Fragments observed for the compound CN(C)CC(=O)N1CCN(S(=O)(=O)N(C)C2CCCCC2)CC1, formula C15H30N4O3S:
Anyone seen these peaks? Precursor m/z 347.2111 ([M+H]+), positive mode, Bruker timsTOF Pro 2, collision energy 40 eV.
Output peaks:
58.0652 / 541 [C3H8N+] | 81.0708 / 299 [C6H9+] | 149.0392 / 98 | 172.1457 / 328 [C8H18N3O+] | 172.1491 / 89 | 265.1325 / 105 [C9H21N4O3S+] | 265.1371 / 128 | 347.2124 / 1000 [C15H31N4O3S+]
CCS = 180.4
